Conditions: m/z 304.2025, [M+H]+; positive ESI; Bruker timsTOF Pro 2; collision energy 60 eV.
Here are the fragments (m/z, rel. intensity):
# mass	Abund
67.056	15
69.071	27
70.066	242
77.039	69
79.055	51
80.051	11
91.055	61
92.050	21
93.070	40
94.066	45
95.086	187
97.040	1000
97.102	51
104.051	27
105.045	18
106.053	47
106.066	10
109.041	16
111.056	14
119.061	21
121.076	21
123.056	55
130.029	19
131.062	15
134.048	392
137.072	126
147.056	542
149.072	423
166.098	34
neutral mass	303.1947
precursor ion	C17H26N3O2+
fragments	149.072 C8H9N2O+; 147.056 C8H7N2O+; 97.040 C4H5N2O+
diagnostic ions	70.066 = pyrrolinium (proline/pyrrolidine immonium)
formula	C17H25N3O2
rdbe	7
groups	amide; pyrrolidine
smiles	CC1CCCCC1CC(=O)N1CCCC1c1ccc(O)nn1
